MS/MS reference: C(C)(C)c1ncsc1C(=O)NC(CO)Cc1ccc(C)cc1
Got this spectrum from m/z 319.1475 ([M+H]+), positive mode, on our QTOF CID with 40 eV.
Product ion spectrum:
tall: m/z 113.030 [C5H7NS+], 128.053 [C6H10NS+]
medium: m/z 86.007 [C3H4NS+], 99.027, 105.071 [C8H9+], 112.022 [C5H6NS+], 154.033 [C7H8NOS+], 171.059 [C7H11N2OS+], 319.148 [C17H23N2O2S+]
short: m/z 126.038 [C6H8NS+], 131.086 [C10H11+]
CCS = 176.8
